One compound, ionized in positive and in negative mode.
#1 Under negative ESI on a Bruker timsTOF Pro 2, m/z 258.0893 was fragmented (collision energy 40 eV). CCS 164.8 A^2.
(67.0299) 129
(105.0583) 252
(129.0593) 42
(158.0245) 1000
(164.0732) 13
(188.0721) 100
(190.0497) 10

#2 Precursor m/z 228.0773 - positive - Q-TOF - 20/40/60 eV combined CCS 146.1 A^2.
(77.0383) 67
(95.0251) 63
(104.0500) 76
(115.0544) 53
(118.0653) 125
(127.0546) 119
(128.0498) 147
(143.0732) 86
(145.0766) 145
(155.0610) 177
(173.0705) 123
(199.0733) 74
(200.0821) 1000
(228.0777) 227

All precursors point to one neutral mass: 259.0966 from 258.0893 as [M-H]-; 259.0962 from 228.0773 as [M+H-CH3OH]+.
{"formula": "C13H13N3O3", "fragments": "from the [M+H-CH3OH]+ precursor, 200.0821 C11H10N3O+, 199.0733 C11H9N3O+, 118.0653 C8H8N+, 104.0500 C7H6N+, 77.0383 C6H5+", "smiles": "COC(=O)Cc1cccc(NC(=O)c2cc[nH]n2)c1"}
